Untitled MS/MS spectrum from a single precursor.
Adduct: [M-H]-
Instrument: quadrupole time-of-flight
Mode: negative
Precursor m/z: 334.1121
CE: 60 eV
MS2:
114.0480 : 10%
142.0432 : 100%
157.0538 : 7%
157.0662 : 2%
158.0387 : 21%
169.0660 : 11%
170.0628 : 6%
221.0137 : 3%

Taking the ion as [M-H]-, the neutral mass is 334.1121 + 1.0073 = 335.1194 Da.
formula_candidates=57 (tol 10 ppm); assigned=C17H21NO4S; error=+0.7 ppm; rdbe=8
Consistent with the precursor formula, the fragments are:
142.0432 C10H6O-, loss of C7H14NO3S
114.0480 C9H6-, loss of C8H14NO4S
Fragment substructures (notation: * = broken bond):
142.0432 *Oc1ccc(*)c2ccccc12
Solution: N-[(1S,2S)-2-hydroxycyclohexyl]-4-methoxynaphthalene-1-sulfonamide (C17H21NO4S), SMILES COc1ccc(S(=O)(=O)NC2CCCCC2O)c2ccccc12.
